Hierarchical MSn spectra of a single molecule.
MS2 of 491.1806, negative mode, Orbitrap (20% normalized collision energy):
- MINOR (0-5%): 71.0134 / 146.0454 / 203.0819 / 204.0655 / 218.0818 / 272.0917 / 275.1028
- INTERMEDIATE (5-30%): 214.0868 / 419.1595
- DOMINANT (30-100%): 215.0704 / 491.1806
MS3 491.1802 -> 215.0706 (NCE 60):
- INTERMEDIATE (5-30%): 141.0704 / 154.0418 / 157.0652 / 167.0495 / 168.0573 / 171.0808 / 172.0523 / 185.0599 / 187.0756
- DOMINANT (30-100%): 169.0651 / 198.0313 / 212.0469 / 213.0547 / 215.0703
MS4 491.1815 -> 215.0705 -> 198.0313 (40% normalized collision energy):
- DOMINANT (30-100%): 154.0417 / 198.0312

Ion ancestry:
C27H27N2O7- -(C14H16N2O4)-> C13H11O3- -(CH5)-> C12H6O3-
Fragmented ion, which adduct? [M-H]-. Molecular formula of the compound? C27H28N2O7. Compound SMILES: Cc1c(OCC(=O)NC(Cc2ccccc2)C(=O)NCCC(=O)O)ccc2c3c(c(=O)oc12)CCC3. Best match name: EiM07-17364.
